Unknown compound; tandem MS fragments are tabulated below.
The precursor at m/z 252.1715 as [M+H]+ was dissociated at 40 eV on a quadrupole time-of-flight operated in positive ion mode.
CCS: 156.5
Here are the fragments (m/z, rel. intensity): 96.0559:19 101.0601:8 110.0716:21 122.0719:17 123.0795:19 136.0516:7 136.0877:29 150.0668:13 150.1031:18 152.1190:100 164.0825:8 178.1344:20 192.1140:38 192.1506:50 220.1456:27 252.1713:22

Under [M+H]+, neutral M equals 252.1715 - 1.0073 = 251.1642 Da.
The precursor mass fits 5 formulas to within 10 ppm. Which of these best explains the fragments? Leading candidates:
C10H22FN3O3 -1.2 ppm, 75%
C11H26NO3P -3.2 ppm, 95%
C13H21N3O2 +3.4 ppm, 100%
C12H26ClNO2 -3.9 ppm, 57%
Result: C13H21N3O2 explains the most MS/MS signal at +3.4 ppm, RDBE 5.
Breaking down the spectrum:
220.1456 C12H18N3O+, loss of methanol (CH4O)
192.1506 C11H18N3+, loss of C2H4O2
192.1140 C10H14N3O+, loss of C3H8O
152.1190 C8H14N3+, loss of C5H8O2
136.0877 C7H10N3+, loss of C6H12O2
Putative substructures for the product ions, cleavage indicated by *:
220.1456 *C1(c2nnc3n2CC(C)(C)CC3)CCOC1
192.1140 *C(*)(OC)c1nnc2n1CC(C)(C)CC2
152.1190 *c1nnc2n1CC(C)(C)CC2
This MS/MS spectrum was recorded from COC1(c2nnc3n2CC(C)(C)CC3)CCOC1, which has the formula C13H21N3O2.
Stereo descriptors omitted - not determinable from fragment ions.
